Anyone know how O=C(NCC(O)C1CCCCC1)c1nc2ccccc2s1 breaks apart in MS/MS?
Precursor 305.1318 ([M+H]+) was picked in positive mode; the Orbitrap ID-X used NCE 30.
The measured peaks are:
179.028;100, 109.101;91, 67.054;69, 180.012;66, 191.027;64, 205.043;25, 287.122;13, 83.085;6, 126.128;4, 55.054;3, 162.001;3, 177.048;3, 81.070;3
